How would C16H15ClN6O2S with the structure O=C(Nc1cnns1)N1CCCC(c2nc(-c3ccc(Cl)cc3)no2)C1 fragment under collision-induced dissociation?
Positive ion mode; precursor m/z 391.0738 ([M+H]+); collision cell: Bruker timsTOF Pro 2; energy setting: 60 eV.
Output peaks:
picco 71.992 int. 13 / picco 84.082 int. 42 / picco 99.001 int. 3 / picco 111.001 int. 24 / picco 127.992 int. 100 / picco 151.007 int. 33 / picco 153.022 int. 3 / picco 165.023 int. 16 / picco 172.100 int. 3 / picco 179.002 int. 43 / picco 199.088 int. 3
CCS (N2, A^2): 184.1
